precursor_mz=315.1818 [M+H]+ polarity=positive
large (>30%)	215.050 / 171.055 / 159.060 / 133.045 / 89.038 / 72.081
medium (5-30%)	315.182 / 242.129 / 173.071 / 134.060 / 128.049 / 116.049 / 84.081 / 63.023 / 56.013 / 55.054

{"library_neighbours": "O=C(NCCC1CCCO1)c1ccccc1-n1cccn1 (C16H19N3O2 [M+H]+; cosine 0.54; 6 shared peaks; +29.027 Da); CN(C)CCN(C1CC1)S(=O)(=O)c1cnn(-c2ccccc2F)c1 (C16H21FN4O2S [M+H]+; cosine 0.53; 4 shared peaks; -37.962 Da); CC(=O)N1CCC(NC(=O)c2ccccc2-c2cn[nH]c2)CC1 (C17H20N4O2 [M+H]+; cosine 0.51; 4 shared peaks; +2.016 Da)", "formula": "C17H22N4O2", "smiles": "CN(C)C(=O)Cn1ccc2cc(NC(=O)N3CCCC3)ccc21", "instrument": "Orbitrap ID-X, MSn scans merged into one pseudo-MS2", "collision_energy": "merged NCE 20/30/40/60"}
